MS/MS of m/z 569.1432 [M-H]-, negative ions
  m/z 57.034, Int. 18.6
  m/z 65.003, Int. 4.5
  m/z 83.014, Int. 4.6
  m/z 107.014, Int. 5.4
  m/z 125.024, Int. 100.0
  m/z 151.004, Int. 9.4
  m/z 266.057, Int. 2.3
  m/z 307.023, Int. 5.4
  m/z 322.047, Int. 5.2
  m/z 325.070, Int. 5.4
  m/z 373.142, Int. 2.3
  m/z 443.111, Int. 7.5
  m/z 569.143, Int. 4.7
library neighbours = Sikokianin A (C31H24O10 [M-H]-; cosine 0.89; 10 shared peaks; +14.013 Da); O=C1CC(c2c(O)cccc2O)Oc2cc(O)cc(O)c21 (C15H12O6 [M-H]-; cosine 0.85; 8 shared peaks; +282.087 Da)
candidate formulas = C36H26O5S (+0.7 ppm), C18H31N6O11PS (-0.8 ppm), C24H26F3N4O7P (+2.4 ppm), C32H26O10 (-3.7 ppm), C25H26N6O8S (-4.9 ppm); 391 CHNOPSFCl formulas within 5 ppm
formula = C32H26O10
precursor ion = C32H25O10-
fragments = 443.111 C26H19O7-, 325.070 C18H13O6-, 322.047 C18H10O6-, 307.023 C17H7O6-, 151.004 C7H3O4-, 125.024 C6H5O3-, 107.014 C6H3O2-, 57.034 C3H5O-
groups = ketone; phenol; methoxy; benzene ring
name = (-)-CHAMAEJASMENIN B
smiles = COc1ccc(C2Oc3cc(O)cc(O)c3C(=O)C2C2C(=O)c3c(O)cc(O)cc3OC2c2ccc(OC)cc2)cc1
main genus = Stellera
instrument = Orbitrap ID-X
collision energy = merged NCE 20/30/60
